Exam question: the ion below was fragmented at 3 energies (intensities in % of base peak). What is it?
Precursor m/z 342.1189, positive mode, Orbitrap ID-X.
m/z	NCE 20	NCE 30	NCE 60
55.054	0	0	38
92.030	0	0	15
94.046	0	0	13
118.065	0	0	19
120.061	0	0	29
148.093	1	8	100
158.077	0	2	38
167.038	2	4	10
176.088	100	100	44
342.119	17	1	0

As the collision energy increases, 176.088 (C8H12F2NO+) gives way to 148.093 (C7H12F2N+) as the dominant ion.
Which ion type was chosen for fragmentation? [M+H]+
Which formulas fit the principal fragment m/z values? 176.088 C8H12F2NO+; 167.038 C6H7N4S+; 158.077 C8H10F2N+; 148.093 C7H12F2N+; 120.061 C5H8F2N+; 94.046 C3H6F2N+; 92.030 C3H4F2N+; 55.054 C4H7+
So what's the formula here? C14H17F2N5OS
What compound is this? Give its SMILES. N1(CC(F)F)CCC(C(=O)Nc2cn[nH]c2-c2nccs2)CC1
